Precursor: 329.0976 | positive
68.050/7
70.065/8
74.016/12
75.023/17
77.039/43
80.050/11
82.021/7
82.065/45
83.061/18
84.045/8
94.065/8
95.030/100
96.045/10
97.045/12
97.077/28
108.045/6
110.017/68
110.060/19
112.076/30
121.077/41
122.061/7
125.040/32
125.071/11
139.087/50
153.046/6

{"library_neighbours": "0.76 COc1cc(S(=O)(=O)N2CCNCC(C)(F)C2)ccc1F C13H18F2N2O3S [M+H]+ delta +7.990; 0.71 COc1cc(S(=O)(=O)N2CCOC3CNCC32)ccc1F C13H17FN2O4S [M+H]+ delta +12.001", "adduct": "[M+H]+", "formula": "C14H17FN2O4S", "smiles": "COc1cc(S(=O)(=O)N(C)Cc2c(C)noc2C)ccc1F", "instrument": "Bruker timsTOF Pro 2", "collision_energy": "60 eV", "ccs": "173.0"}
